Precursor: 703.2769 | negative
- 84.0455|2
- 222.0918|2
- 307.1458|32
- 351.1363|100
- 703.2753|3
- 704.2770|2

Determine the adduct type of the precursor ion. [2M-H]-. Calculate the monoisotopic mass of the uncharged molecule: 352.1423. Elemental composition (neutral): C20H20N2O4. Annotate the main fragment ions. 351.1363 C20H19N2O4-; 307.1458 C19H19N2O2-. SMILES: c1cc(C(=O)O)cc(C(=O)NCc2cccc(CN3CCCC3=O)c2)c1. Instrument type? Bruker timsTOF Pro 2. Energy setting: 20/40/60 eV combined. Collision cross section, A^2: 255.0.
